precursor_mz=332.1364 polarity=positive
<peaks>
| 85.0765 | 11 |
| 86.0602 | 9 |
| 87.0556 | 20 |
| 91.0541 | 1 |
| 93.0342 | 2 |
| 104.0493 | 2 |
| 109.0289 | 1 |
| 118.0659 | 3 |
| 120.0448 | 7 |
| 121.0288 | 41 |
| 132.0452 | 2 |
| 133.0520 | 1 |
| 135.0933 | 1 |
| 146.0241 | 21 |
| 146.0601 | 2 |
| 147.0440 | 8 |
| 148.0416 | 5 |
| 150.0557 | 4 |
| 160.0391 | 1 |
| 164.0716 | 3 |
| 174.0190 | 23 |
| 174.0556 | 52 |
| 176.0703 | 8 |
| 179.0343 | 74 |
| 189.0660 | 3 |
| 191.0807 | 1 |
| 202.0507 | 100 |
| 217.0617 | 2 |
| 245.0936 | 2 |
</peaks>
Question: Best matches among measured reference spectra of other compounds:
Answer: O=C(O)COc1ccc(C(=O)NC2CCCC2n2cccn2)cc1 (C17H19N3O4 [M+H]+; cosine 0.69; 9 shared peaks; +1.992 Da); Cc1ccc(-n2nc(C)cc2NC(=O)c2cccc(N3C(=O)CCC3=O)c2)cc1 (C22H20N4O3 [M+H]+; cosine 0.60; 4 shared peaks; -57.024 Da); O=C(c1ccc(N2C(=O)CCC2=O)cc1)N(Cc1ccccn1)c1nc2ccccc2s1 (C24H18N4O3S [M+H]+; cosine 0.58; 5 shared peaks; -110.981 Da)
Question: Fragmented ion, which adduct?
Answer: [M+H]+
Question: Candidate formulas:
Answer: C15H17N5O4 (+3.2 ppm), C13H14FN9O (-4.3 ppm), C15H18ClN7 (-6.3 ppm); 54 CHNOPSFCl formulas within 10 ppm
Question: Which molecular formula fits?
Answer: C15H17N5O4
Question: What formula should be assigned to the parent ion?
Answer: C15H18N5O4+
Question: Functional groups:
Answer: amide, benzene ring
Question: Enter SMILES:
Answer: c1c(C(=O)NCCNC(C)=O)nnn1-c1ccc2c(c1)OCCO2
Question: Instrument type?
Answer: Bruker timsTOF Pro 2
Question: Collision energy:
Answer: 40 eV
Question: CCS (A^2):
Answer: 181.2
